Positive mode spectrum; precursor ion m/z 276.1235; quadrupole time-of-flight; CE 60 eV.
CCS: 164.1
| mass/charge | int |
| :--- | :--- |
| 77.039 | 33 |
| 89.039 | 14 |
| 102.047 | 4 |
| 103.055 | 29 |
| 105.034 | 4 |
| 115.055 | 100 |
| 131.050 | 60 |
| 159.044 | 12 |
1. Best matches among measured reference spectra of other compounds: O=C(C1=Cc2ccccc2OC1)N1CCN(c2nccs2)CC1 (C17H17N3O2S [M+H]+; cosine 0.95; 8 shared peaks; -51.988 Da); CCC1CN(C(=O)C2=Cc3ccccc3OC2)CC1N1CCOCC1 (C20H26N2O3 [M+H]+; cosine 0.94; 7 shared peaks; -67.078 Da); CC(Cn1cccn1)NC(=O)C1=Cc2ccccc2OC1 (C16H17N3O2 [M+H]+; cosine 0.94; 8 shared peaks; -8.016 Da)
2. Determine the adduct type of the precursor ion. [M+H]+
3. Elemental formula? C15H17NO4
4. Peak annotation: 131.050 C9H7O+; 115.055 C9H7+; 77.039 C6H5+
5. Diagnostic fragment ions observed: 77.039 = phenyl
6. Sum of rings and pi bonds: 8
7. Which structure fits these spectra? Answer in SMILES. O=C(NCC1(CO)COC1)C1=Cc2ccccc2OC1
